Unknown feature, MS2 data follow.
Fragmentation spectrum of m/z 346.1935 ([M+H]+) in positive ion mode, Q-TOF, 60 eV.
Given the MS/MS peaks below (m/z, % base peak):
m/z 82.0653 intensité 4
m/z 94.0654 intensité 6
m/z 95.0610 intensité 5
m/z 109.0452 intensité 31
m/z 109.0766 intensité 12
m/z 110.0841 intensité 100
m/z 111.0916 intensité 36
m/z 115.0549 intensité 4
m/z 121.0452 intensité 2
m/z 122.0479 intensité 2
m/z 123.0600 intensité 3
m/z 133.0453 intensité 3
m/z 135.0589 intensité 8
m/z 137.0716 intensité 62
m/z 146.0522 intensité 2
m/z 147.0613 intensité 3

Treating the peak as [M+H]+ leaves a neutral of 346.1935 - 1.0073 = 345.1862 Da.
Taking C19H24FN3O2 from the 39 candidates at 10 ppm (+2.8 ppm error, RDBE 9).
Which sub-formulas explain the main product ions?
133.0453 C9H6F+, loss of C10H19N3O2
123.0600 C8H8F+, loss of C11H17N3O2
111.0916 C6H11N2+, loss of C13H14FNO2
110.0841 C6H10N2+, loss of C13H15FNO2
109.0452 C7H6F+, loss of C12H19N3O2; fluorobenzyl
94.0654 C6H8N+, loss of C13H17FN2O2
82.0653 C5H8N+, loss of C14H17FN2O2
Product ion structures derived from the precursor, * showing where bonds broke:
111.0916 *c1c(C)nn(C)c1C
110.0841 *c1c(C)nn(C)c1C
Structure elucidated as Cc1nn(C)c(C)c1C(=O)NCC1(c2ccc(F)cc2)CCOCC1; its formula is C19H24FN3O2.
